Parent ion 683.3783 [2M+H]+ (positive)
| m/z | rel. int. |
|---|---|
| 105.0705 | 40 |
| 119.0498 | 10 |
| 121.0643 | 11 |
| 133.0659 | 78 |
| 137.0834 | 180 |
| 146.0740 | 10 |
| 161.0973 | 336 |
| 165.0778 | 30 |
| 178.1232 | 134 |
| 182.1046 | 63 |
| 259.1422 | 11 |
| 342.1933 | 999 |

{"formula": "C18H23N5O2", "precursor_ion": "C36H47N10O4+", "smiles": "COc1ccccc1C1(CNC(=O)C2Cn3c(C)nnc3CN2)CC1", "instrument": "Bruker timsTOF Pro 2", "collision_energy": "60 eV", "ccs": "261.4"}
